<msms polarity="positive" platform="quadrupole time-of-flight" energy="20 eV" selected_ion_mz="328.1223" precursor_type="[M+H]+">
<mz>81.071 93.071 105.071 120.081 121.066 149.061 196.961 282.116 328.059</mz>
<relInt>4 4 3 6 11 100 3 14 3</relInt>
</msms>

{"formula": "C15H21NO5S", "fragments": "282.116 C14H20NO3S+, 149.061 C9H9O2+, 121.066 C8H9O+", "rdbe": "6", "name": "2-(3-methylphenyl)-2-[(oxan-2-yl)methanesulfonamido]acetic acid", "smiles": "Cc1cccc(C(NS(=O)(=O)CC2CCCCO2)C(=O)O)c1"}
